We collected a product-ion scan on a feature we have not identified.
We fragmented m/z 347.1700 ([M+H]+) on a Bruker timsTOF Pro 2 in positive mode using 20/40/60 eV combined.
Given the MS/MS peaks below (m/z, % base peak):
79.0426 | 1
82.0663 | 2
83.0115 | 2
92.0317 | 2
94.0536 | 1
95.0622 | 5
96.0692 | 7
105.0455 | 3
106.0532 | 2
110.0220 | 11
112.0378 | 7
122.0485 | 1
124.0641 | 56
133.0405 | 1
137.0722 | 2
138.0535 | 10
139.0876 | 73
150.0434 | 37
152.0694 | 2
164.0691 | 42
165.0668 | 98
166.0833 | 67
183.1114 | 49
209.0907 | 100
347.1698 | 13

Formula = C15H21F3N4O2
Smiles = COc1ncc(C)cc1NC(=O)NCC1CCN(CC(F)(F)F)C1
